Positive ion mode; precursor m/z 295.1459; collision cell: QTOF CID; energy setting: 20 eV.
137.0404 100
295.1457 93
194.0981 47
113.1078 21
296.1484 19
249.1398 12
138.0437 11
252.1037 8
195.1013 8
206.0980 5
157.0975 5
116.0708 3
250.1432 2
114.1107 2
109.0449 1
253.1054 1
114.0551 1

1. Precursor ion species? [M+H]+
2. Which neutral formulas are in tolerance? C16H23O3P (+0.5 ppm), C15H19FN2O3 (+2.2 ppm), C8H22N8S2 (-7.7 ppm), C13H19ClN6 (+9.0 ppm); 25 CHNOPSFCl formulas within 10 ppm
3. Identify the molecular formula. C15H19FN2O3
4. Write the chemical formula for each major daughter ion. 252.1037 C13H15FNO3+, 249.1398 C14H18FN2O+, 206.0980 C12H13FNO+, 194.0981 C11H13FNO+, 157.0975 C7H13N2O2+, 137.0404 C8H6FO+, 113.1078 C6H13N2+
5. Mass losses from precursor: CH2O2 (formic acid (or H2O + CO)) to 249.1398
6. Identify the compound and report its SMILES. Cc1cc(C(=O)N2CCCN(CC(=O)O)CC2)ccc1F
7. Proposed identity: 2-[4-(4-fluoro-3-methylbenzoyl)-1,4-diazepan-1-yl]acetic acid
